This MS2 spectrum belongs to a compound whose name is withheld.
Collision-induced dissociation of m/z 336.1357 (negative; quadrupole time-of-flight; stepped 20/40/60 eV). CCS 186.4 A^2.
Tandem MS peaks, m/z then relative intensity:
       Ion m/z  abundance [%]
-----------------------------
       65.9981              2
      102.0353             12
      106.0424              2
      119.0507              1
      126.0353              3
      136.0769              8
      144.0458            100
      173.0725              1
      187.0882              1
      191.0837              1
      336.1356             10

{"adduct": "[M-H]-", "formula": "C19H19N3O3", "groups": "phenol; urea; benzene ring", "smiles": "O=C(NCCc1ccc(O)cc1)NCc1cc(-c2ccccc2)on1"}
